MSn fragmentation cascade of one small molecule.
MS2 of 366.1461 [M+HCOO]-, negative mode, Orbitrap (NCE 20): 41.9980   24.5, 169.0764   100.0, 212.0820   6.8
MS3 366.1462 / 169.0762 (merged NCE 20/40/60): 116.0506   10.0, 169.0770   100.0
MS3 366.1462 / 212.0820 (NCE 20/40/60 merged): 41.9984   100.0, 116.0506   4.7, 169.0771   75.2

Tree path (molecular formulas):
C20H20N3O4-, minus C9H11NO4 gives C11H9N2-
C20H20N3O4-, minus C8H10O3 gives C12H10N3O-
Formula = C19H19N3O2
Smiles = CC(NC(=O)OCc1ccccc1)c1ncc(-c2ccccc2)[nH]1
